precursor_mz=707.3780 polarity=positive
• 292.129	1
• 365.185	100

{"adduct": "[2M+Na]+", "neutral_mass": "342.1943", "formula": "C20H26N2O3", "instrument": "Bruker timsTOF Pro 2", "collision_energy": "40 eV", "ccs": "254.8"}
